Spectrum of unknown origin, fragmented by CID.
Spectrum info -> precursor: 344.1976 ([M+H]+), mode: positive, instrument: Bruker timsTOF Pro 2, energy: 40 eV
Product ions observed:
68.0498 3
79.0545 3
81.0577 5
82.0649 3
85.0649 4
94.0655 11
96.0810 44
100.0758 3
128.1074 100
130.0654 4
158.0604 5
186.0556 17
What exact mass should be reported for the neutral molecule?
343.1896
What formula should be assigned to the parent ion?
C19H26N3O3+
Peak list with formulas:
186.0556 C11H8NO2+, 128.1074 C7H14NO+, 96.0810 C6H10N+
Going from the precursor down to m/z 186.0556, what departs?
C8H18N2O
What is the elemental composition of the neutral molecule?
C19H25N3O3
Contained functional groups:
amide, methoxy, tertiary amine, benzene ring, pyrrolidine
Structure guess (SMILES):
N(C)(CC1CC(OC)CN1C)C(=O)c1nc(C)oc1-c1ccccc1
